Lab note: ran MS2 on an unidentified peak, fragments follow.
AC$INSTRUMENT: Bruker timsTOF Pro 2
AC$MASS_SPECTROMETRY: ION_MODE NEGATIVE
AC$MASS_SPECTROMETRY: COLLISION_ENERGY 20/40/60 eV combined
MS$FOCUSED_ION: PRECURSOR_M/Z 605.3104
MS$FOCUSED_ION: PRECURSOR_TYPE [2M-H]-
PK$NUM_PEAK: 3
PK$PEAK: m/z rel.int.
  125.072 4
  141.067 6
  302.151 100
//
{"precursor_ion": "C32H41N6O6-", "formula": "C16H21N3O3", "smiles": "O(c1ccc(-c2nonc2NC(=O)CCCC)cc1)C(C)C", "name": "N-{4-[4-(propan-2-yloxy)phenyl]-1,2,5-oxadiazol-3-yl}pentanamide"}
